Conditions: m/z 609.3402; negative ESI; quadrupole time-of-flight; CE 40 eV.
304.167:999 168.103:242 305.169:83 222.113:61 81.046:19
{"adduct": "[2M-H]-", "neutral_mass": "305.1739", "formula": "C16H23N3O3", "smiles": "Cc1cnn(CCC(=O)N2CCC(C(=O)O)C3CCCC32)c1"}
